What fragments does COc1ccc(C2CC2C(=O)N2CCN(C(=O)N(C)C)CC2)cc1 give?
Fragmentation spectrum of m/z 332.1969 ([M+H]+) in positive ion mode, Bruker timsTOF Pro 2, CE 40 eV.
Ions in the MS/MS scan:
```text
72.044 [123]
91.055 [133]
113.071 [196]
147.081 [466]
157.065 [288]
160.052 [999]
175.076 [357]
```
Collision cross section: 176.0
